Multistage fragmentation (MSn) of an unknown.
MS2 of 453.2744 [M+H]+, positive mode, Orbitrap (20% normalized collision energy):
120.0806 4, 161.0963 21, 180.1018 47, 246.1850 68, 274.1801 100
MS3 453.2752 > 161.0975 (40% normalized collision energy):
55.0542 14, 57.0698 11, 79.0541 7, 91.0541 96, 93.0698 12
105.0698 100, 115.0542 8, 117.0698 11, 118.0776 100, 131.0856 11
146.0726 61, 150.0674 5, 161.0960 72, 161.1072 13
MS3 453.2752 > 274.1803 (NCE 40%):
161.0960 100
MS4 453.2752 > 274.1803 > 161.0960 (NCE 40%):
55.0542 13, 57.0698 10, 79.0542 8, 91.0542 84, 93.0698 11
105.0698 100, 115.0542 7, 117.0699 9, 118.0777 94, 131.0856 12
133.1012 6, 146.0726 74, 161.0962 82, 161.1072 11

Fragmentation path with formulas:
C27H37N2O4+ -(C10H13NO2)-> C17H24NO2+ -(C6H11NO)-> C11H13O+
Q: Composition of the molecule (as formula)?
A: C27H36N2O4
Q: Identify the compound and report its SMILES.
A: C(C)(C)(C)c1ccc(C(=O)NC(CC(C)C)C(=O)NC(Cc2ccccc2)C(=O)OC)cc1
